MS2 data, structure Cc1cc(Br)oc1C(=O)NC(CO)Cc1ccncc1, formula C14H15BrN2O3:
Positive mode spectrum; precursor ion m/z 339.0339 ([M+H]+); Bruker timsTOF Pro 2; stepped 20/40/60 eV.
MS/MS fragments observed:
High (over 30%) at m/z 136.076,93.057.
Mid (5 to 30%) at m/z 186.939,106.065.
Low (up to 5%) at m/z 339.035,118.066,80.050.
